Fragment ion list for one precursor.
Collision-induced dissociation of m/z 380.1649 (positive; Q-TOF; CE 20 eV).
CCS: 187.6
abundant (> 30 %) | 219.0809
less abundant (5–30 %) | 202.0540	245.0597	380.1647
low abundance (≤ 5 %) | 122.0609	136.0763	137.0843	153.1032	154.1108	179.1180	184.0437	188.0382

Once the [M+H]+ adduct is accounted for, M = 380.1649 - 1.0073 = 379.1576 Da.
Of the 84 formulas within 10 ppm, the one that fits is C18H25N3O4S (+2.8 ppm, RDBE 8).
Fragment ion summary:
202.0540 C8H12NO3S+, loss of C10H14N2O
188.0382 C7H10NO3S+, loss of C11H16N2O
153.1032 C8H13N2O+, loss of C10H13NO3S
137.0843 C8H11NO+, loss of C10H15N2O3S
Identified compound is N8-methyl-N2-[2-(3-methylphenyl)ethyl]-5,5-dioxo-5lambda6-thia-2-azaspiro[3.4]octane-2,8-dicarboxamide; C18H25N3O4S; CNC(=O)C1CCS(=O)(=O)C12CN(C(=O)NCCc1cccc(C)c1)C2
Stereochemistry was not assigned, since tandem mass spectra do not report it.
